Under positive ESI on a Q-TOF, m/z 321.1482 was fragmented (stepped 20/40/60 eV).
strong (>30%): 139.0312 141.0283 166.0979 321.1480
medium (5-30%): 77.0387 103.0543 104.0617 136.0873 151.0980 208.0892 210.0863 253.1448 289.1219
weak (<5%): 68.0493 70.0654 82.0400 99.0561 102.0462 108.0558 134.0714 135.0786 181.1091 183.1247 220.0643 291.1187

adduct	[M+H]+
neutral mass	320.1404
candidate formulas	C13H21F5O3 (-0.5 ppm), C16H21ClN4O (+1.7 ppm), C10H23ClF2N4O3 (-5.5 ppm), C19H17FN4 (-8.8 ppm); 43 CHNOPSFCl formulas within 10 ppm
formula	C16H21ClN4O
fragments	208.0892 C12H15ClN+, 166.0979 C8H12N3O+, 139.0312 C8H8Cl+, 136.0873 C7H10N3+, 103.0543 C8H7+
smiles	COCc1nc2n(n1)CCCC2NCc1ccc(C)c(Cl)c1
